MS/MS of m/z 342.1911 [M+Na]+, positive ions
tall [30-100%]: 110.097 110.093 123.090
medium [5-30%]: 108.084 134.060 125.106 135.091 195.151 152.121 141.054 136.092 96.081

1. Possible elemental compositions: C15H30ClN3O2 (-2.4 ppm), C16H25N5O2 (+3.3 ppm), C16H33NOS2 (+4.8 ppm), C13H26F5N3 (-8.8 ppm); 12 CHNOPSFCl formulas within 10 ppm
2. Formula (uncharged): C16H25N5O2
3. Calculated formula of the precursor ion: C16H25N5NaO2+
4. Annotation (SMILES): Cc1nc(C2(NCc3noc(C(C)(C)C)n3)CCCCC2)no1
5. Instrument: Bruker timsTOF Pro 2
6. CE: 40 eV
7. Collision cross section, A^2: 188.6
